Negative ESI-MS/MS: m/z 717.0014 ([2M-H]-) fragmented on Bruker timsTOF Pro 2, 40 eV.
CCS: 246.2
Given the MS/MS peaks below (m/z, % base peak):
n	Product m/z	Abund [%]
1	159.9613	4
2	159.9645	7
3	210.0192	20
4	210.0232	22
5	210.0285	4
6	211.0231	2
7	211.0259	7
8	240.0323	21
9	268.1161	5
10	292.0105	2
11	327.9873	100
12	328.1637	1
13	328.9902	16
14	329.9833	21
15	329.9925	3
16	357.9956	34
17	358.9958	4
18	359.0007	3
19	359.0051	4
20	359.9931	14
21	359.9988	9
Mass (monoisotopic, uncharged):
359.0053
Formula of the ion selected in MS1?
C28H27Cl2N2O8S4-
Major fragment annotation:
327.9873 C13H11ClNO3S2-; 240.0323 C10H10NO4S-; 210.0232 C9H8NO3S-; 159.9613 C5H3ClNOS-
Elemental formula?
C14H14ClNO4S2
From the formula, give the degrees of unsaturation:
8
Substructures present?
amide, sulfone, alcohol, benzene ring, thiophene, aryl chloride
Inferred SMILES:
c1(C(=O)NCc2ccc(S(=O)(=O)CCO)cc2)ccc(Cl)s1
